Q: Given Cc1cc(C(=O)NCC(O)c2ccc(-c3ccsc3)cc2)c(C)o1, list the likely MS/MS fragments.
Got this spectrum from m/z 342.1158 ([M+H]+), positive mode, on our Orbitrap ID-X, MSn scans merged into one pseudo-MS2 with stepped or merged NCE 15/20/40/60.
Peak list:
(324.1051, 27)|(228.0476, 3)|(123.0437, 100)|(81.0333, 15)|(53.0385, 14)|(43.0179, 37)
